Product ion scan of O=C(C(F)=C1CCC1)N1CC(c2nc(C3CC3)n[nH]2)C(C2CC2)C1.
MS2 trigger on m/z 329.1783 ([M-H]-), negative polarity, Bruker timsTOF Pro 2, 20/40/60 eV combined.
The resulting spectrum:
strong (>30%): 217.146 [C12H17N4-] 329.179 [C18H22FN4O-]
medium (5-30%): 174.104 [C10H12N3-] 188.119 [C11H14N3-] 215.130 [C12H15N4-] 309.172 [C18H21N4O-]
weak (<5%): 121.065 [C8H9O-] 281.172
Ion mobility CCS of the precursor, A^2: 187.1
